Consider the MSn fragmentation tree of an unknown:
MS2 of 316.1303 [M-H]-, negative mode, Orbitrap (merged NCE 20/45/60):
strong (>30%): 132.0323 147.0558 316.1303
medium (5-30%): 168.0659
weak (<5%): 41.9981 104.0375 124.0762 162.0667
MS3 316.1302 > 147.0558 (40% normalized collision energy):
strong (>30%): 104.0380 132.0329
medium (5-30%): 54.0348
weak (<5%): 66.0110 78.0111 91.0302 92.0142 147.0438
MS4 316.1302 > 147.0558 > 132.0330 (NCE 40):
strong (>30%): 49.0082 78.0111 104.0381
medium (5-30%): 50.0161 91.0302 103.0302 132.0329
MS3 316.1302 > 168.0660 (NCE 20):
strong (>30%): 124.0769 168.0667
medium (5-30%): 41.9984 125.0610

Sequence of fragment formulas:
C16H18N3O4- -(C8H11NO3)-> C8H7N2O- -(CH3)-> C7H4N2O-
C16H18N3O4- -(C8H8N2O)-> C8H10NO3-
Which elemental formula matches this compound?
C16H19N3O4
Structure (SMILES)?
Cn1cc(C(=O)NC2CCC(C(=O)O)CC2)c(-c2ccco2)n1
